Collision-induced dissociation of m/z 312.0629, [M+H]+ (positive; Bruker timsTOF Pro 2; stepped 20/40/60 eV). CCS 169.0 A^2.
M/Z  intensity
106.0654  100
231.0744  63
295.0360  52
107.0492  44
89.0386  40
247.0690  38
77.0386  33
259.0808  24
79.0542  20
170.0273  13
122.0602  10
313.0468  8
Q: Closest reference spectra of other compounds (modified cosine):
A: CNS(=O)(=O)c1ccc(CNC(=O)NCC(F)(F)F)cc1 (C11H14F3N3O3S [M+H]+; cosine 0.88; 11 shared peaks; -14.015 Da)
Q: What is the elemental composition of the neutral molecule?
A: C10H12F3N3O3S
Q: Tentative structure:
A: NS(=O)(=O)c1ccc(CNC(=O)NCC(F)(F)F)cc1
